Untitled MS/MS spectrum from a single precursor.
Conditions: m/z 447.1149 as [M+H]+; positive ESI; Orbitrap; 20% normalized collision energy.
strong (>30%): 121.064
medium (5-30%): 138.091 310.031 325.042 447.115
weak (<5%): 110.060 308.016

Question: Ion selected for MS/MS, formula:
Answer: C20H23N4O4S2+
Question: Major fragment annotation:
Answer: 325.042 C12H13N4O3S2+; 310.031 C12H12N3O3S2+; 121.064 C8H9O+
Question: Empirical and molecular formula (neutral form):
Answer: C20H22N4O4S2
Question: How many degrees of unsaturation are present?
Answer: 12
Question: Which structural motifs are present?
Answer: amide, methoxy, sulfonamide, benzene ring, piperidine
Question: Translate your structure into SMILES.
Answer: C1(C(=O)NCc2cccc(OC)c2)CCCN(S(=O)(=O)c2cccc3nsnc23)C1
Question: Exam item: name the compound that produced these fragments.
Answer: 1-(2,1,3-benzothiadiazol-4-ylsulfonyl)-N-(3-methoxybenzyl)-3-piperidinecarboxamide
